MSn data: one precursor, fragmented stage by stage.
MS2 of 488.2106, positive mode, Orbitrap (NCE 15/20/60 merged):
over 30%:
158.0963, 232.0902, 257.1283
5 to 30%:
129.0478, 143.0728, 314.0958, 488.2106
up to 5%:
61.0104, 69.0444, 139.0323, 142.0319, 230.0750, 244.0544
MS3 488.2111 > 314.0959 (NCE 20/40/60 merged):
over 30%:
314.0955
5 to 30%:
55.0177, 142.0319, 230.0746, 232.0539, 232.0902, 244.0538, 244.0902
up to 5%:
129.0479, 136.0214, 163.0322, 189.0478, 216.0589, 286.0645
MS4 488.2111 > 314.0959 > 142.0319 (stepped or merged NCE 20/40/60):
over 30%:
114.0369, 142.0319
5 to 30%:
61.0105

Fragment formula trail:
C27H30N5O2S+ -(C11H14N2)-> C16H16N3O2S+ -(C10H8N2O)-> C6H8NOS+
1. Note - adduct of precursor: [M+H]+
2. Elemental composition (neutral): C27H29N5O2S
3. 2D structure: Cc1ccc2[nH]cc(CCNC(=O)CCC(=O)N3CCSc4c3c(C)nn4-c3ccccc3)c2c1
